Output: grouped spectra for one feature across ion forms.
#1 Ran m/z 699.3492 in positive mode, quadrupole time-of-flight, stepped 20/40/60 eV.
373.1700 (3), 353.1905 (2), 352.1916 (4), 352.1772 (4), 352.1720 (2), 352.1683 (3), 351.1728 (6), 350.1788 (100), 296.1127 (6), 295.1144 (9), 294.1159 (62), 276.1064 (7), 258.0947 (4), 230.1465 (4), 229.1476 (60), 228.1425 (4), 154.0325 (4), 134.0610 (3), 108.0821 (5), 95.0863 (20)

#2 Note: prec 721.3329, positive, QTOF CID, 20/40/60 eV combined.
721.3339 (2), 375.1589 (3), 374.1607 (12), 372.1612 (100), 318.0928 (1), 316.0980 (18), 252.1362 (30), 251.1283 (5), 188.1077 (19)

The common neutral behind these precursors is 349.1710 from 699.3492 as [2M+H]+, 349.1718 from 721.3329 as [2M+Na]+.
- Chemical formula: C19H27NO3S
- Interpreted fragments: from the [2M+H]+ precursor, 350.1788 C19H28NO3S+; 294.1159 C15H20NO3S+; 276.1064 C15H18NO2S+; 108.0821 C7H10N+; 95.0863 C7H11+
- What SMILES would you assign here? CC(C)(C)S(=O)(=O)Cc1cccc(NC(=O)CC2=CCCCC2)c1
